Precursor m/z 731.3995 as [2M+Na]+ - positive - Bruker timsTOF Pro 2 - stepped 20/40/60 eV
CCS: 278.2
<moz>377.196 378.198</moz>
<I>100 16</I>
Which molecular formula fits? C20H26N4O2
Which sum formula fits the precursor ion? C40H52N8NaO4+
Peak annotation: 377.196 C20H26N4NaO2+
